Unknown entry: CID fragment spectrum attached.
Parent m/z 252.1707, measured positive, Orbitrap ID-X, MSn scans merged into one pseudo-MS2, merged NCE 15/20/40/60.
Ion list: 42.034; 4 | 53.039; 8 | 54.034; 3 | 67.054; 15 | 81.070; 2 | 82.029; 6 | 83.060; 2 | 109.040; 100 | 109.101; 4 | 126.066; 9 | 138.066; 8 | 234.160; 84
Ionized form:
[M+H]+
Mass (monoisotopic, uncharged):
251.1634
What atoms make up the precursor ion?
C13H22N3O2+
Can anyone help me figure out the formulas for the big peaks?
234.160 C13H20N3O+; 126.066 C5H8N3O+; 109.040 C5H5N2O+; 67.054 C5H7+; 53.039 C4H5+
Ion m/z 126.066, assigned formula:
C5H8N3O+
Which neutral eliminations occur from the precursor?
H2O (water) to 234.160
Formula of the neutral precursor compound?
C13H21N3O2
Q: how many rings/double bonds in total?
5
What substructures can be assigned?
amide; alcohol; pyrazole
Structure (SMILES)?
Cn1cc(C(=O)NCC2(O)CCCCCC2)cn1
